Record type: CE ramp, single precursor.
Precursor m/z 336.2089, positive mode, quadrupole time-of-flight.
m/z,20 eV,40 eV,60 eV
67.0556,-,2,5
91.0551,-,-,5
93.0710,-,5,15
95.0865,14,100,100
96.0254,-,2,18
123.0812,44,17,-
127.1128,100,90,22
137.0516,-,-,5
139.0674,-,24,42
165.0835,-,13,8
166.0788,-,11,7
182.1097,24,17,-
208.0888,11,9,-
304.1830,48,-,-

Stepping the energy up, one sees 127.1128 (C8H15O+) lose its lead to 95.0865 (C7H11+).
1. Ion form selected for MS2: [M+H]+
2. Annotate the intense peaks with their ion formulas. 304.1830 C17H23FN3O+, 208.0888 C10H11FN3O+, 182.1097 C9H13FN3+, 166.0788 C8H9FN3+, 165.0835 C9H10FN2+, 139.0674 C7H8FN2+, 127.1128 C8H15O+, 96.0254 C5H3FN+
3. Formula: C18H26FN3O2
4. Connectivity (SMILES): COC1(C(=O)N2CCN(c3cccc(F)n3)CC2)CCCCCC1
